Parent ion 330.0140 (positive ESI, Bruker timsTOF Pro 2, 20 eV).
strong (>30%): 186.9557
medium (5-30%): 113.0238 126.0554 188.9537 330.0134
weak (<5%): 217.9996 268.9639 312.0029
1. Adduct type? [M+H]+
2. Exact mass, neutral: 329.0063
3. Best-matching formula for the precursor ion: C13H14BrFNO3+
4. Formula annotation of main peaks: 186.9557 C7H5BrF+, 126.0554 C6H8NO2+, 113.0238 C5H5O3+
5. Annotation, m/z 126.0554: C6H8NO2+
6. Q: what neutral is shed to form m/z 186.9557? C6H9NO3
7. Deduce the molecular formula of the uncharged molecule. C13H13BrFNO3
8. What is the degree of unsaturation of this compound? 7
9. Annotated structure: CN(Cc1cc(Br)ccc1F)C(=O)C1(C(=O)O)CC1
